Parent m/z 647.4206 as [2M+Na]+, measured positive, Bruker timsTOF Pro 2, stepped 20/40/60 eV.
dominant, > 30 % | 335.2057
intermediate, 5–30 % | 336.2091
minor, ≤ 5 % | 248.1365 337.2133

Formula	C15H28N4O3
Smiles	CCN(CC)C(=O)N1CCC(NC(=O)N2CCOCC2)CC1
